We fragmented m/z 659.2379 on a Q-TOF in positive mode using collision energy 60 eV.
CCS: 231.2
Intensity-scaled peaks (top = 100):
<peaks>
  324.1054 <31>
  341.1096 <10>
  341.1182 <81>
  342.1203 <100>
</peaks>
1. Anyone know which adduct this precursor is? [2M+Na]+
2. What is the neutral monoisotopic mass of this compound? 318.1249
3. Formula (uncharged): C13H22N2O5S
